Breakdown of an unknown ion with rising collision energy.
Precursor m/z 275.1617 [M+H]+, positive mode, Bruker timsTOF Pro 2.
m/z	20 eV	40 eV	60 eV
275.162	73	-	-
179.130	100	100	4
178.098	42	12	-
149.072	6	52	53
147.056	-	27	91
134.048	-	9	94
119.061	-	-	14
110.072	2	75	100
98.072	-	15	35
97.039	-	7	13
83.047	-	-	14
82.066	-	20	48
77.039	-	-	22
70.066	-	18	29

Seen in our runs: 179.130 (C9H15N4+) tops the low-energy scan, 110.072 (C5H8N3+) tops the high-energy scan.
Question: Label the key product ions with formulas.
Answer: 179.130 C9H15N4+; 178.098 C9H12N3O+; 149.072 C8H9N2O+; 147.056 C8H7N2O+; 119.061 C7H7N2+; 110.072 C5H8N3+; 98.072 C4H8N3+; 97.039 C4H5N2O+
Question: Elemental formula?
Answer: C13H18N6O
Question: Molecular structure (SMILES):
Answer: C(C)c1nc(CN2CCCC2c2ccc(O)nn2)n[nH]1
